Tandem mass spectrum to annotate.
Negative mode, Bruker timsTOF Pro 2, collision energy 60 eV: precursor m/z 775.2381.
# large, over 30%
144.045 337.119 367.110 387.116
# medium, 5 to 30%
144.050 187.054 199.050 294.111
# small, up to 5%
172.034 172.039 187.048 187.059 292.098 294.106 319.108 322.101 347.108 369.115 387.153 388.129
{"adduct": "[2M-H]-", "precursor_ion": "C40H35F4N4O8-", "fragments": "387.116 C20H17F2N2O4-; 367.110 C20H16FN2O4-; 144.045 C9H6NO-", "formula": "C20H18F2N2O4", "groups": "amide, methoxy, benzene ring, pyridine", "smiles": "COc1ccc(CCNC(=O)c2c[nH]c(=O)c3ccccc23)cc1OC(F)F"}
